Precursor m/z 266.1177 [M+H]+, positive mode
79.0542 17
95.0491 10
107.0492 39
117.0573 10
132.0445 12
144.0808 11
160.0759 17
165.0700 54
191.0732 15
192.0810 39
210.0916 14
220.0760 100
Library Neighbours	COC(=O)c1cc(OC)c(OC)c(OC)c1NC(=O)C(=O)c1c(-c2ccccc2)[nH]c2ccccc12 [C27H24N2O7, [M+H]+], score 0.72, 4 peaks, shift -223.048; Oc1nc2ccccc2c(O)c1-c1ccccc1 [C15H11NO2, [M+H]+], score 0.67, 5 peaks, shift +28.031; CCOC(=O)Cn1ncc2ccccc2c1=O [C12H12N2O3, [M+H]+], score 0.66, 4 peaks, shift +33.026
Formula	C17H15NO2
Smiles	CCOc1ccccc1C=C1C(=O)Nc2ccccc21
Instrument	Orbitrap ID-X
Collision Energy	NCE 60
